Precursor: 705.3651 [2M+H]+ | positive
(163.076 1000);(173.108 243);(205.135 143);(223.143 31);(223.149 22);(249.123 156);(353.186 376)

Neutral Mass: 352.1787
Formula: C21H24N2O3
Fragments: 353.186 C21H25N2O3+; 173.108 C11H13N2+; 163.076 C10H11O2+
Name: 1-(4-methoxy-3,5-dimethylbenzoyl)-7-phenyl-1,4-diazepan-5-one
Smiles: O=C(c1cc(C)c(OC)c(C)c1)N1CCNC(=O)CC1c1ccccc1
Instrument: Bruker timsTOF Pro 2
Collision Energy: 40 eV
Ccs: 264.9
